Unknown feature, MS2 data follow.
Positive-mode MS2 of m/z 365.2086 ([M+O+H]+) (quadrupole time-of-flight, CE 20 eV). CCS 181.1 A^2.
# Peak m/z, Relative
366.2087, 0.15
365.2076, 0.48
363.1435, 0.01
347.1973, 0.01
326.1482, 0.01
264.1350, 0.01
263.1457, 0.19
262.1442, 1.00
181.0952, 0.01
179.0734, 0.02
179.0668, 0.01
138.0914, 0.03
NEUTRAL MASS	348.2049
PRECURSOR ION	C19H29N2O5+
FRAGMENTS	262.1442 C15H20NO3+, 138.0914 C8H12NO+
FORMULA	C19H28N2O4
RDBE	7
GROUPS	amide, alcohol, methoxy, tertiary amine, benzene ring, pyrrolidine
SMILES	N1(C2CCCC2NC(=O)CCOc2cccc(OC)c2)CCC(O)C1
NAME	N-[(1R,2S)-2-(3-hydroxypyrrolidin-1-yl)cyclopentyl]-3-(3-methoxyphenoxy)propanamide
